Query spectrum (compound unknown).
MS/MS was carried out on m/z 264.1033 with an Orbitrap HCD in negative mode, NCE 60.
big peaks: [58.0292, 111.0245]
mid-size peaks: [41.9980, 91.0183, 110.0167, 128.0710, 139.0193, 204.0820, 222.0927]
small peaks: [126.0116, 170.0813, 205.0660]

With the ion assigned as [M-H]-, the free molecule has mass 264.1033 + 1.0073 = 265.1106.
Formula: C14H16FNO3, -3.2 ppm, RDBE 7 (one of 11 candidates at 5 ppm).
Peak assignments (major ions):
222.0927 C12H13FNO2-, loss of ketene (C2H2O)
205.0660 C12H10FO2-, loss of C2H5NO
204.0820 C12H11FNO-, loss of C2H4O2
128.0710 C6H10NO2-, loss of C8H5FO
91.0183 C6H3O-, loss of C8H12FNO2
58.0292 C2H4NO-, loss of C12H11FO2
41.9980 CNO-, loss of C13H15FO2; cyanate
Fragment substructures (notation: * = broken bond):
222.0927 *N1CCC(C(=O)c2cc(F)ccc2O)CC1
205.0660 *CCC(CC*)C(=O)c1cc(F)ccc1O
204.0820 *c1ccc(F)cc1C(=O)C1CCN(*)CC1
91.0183 *c1ccc(O)c(*)c1
This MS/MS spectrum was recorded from CC(=O)N1CCC(C(=O)c2cc(F)ccc2O)CC1, which has the formula C14H16FNO3.
